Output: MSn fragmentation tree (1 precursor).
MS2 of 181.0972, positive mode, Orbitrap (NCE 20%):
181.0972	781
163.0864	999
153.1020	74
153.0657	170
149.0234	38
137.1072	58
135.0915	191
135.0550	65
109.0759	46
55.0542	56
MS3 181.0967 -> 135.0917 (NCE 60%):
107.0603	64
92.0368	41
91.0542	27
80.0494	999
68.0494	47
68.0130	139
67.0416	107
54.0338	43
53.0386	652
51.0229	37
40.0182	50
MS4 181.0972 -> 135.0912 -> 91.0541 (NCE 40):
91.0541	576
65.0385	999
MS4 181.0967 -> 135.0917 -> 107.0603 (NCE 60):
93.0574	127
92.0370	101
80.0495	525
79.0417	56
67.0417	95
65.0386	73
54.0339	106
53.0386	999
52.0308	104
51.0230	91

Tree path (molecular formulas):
C9H13N2O2+ -(CH2O2)-> C8H11N2+ -(CH4N2)-> C7H7+
C9H13N2O2+ -(CH2O2)-> C8H11N2+ -(C2H4)-> C6H7N2+
Q: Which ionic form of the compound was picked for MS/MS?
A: [M+H]+
Q: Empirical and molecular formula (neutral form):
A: C9H12N2O2
Q: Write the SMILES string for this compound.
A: CCn1cc(C(=O)O)c(C2CC2)n1
